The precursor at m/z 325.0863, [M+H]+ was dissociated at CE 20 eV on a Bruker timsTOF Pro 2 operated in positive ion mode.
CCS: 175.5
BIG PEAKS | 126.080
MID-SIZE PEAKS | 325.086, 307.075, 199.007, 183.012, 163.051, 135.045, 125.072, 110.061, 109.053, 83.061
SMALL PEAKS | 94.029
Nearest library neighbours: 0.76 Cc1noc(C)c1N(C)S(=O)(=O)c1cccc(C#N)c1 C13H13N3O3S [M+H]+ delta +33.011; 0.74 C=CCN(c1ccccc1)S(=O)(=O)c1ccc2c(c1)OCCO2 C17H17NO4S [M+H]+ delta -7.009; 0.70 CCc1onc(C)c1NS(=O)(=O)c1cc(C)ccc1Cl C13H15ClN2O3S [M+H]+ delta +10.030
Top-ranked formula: C14H16N2O5S
Please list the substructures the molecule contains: carboxylic acid, sulfonamide, benzene ring
Suggested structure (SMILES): S(=O)(=O)(Nc1c(CC)noc1C)c1ccc(C(=O)O)c(C)c1
